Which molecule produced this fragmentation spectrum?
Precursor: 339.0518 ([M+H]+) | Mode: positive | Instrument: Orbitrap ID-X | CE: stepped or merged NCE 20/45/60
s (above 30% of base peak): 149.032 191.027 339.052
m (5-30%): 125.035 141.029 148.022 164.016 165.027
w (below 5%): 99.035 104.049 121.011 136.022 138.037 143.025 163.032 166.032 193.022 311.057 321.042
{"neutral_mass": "338.0449", "precursor_ion": "C14H10F3N4OS+", "fragments": "321.042 C14H8F3N4S+, 191.027 C9H7N2OS+, 163.032 C8H7N2S+, 149.032 C5H4F3N2+, 148.022 C8H6NS+", "neutral_losses": "H2O (water) to 321.042", "formula": "C14H9F3N4OS", "rdbe": "11", "groups": "amide, benzene ring, thiazole, pyrimidine, trifluoromethyl", "name": "N-(4-methyl-1,3-benzothiazol-2-yl)-4-(trifluoromethyl)pyrimidine-2-carboxamide", "smiles": "n1c(NC(=O)c2nccc(C(F)(F)F)n2)sc2cccc(C)c12"}
